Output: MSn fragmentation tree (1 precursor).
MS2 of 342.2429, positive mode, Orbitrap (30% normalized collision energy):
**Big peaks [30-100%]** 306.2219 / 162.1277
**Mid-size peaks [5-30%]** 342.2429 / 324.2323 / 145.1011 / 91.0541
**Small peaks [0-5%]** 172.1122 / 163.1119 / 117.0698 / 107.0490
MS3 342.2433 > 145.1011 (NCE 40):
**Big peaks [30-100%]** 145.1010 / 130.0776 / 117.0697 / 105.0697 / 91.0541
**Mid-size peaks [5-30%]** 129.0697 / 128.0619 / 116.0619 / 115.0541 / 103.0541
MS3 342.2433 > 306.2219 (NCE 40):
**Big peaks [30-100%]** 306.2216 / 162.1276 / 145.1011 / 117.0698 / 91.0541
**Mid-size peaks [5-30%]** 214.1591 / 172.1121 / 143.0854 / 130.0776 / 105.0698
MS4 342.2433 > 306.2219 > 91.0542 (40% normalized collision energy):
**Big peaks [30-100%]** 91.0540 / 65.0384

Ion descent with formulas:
C22H32NO2+ -(C11H19NO2)-> C11H13+
C22H32NO2+ -(H4O2)-> C22H28N+ -(C15H21N)-> C7H7+
Q: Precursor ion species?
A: [M+H]+
Q: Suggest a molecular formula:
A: C22H31NO2
Q: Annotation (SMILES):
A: CCCC(NC(CCC)C(O)c1ccccc1)C(O)c1ccccc1
